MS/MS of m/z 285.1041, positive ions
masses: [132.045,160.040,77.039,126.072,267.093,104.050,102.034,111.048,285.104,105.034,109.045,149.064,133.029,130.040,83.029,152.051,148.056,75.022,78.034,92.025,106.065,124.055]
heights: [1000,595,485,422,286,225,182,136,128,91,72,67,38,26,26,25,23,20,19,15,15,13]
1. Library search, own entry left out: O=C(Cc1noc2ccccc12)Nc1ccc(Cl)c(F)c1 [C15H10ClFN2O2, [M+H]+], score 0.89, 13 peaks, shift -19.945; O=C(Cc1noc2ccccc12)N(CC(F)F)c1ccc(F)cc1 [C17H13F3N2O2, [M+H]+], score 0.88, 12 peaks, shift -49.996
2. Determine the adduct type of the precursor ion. [M+H]+
3. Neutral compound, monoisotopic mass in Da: 284.0961
4. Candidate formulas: C17H17O2P (+0.7 ppm), C11H16F4N2S (-0.7 ppm), C8H15ClF2N6O (+1.5 ppm), C16H13FN2O2 (+2.5 ppm), C13H17FN2O2S (-9.3 ppm); 30 CHNOPSFCl formulas within 10 ppm
5. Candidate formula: C16H13FN2O2
6. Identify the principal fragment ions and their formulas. 267.093 C16H12FN2O+, 160.040 C9H6NO2+, 132.045 C8H6NO+, 126.072 C7H9FN+, 111.048 C6H6FN+, 104.050 C7H6N+, 102.034 C7H4N+, 77.039 C6H5+
7. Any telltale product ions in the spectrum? 109.045 = fluorobenzyl, 77.039 = phenyl
8. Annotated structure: Cc1ccc(NC(=O)Cc2noc3ccccc23)cc1F
9. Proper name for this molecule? 2-(1,2-benzoxazol-3-yl)-N-(3-fluoro-4-methylphenyl)acetamide
10. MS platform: Bruker timsTOF Pro 2
11. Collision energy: 20/40/60 eV combined
12. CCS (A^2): 165.6
